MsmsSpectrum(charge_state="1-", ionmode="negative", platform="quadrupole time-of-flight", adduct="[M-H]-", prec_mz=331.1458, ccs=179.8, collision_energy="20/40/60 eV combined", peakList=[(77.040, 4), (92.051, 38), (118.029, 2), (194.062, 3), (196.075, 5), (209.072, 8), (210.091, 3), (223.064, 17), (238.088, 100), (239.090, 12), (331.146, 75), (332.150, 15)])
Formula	C21H20N2O2
Smiles	COc1cccc(CNc2ccccc2C(=O)Nc2ccccc2)c1
